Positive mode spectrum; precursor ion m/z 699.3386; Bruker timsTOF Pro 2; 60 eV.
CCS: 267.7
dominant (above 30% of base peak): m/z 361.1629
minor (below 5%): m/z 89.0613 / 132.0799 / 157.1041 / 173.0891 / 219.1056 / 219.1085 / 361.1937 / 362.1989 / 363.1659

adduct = [2M+Na]+
formula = C19H22N4O2
rdbe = 11
groups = amide, urea, benzene ring, pyridine, piperidine
smiles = Cc1ccc2cc(C(=O)N3CCCC(N4CCNC4=O)C3)ccc2n1
